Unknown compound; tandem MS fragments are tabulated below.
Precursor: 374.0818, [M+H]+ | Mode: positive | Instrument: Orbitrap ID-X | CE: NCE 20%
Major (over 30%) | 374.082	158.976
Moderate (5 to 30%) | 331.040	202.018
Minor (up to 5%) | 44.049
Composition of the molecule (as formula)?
C19H17Cl2N3O
Substructures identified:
lactam, benzene ring, imidazole, aryl chloride
Propose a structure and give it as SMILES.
CN1CC(c2nc3ccccc3n2Cc2ccc(Cl)c(Cl)c2)CC1=O
